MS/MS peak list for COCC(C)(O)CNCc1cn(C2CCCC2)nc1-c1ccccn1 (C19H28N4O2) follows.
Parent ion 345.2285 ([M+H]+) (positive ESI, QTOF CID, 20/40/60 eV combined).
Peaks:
m/z=103.055, relInt=2 / m/z=130.066, relInt=21 / m/z=158.072, relInt=46 / m/z=226.135, relInt=100 / m/z=345.229, relInt=19.
Ion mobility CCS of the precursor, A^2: 188.1
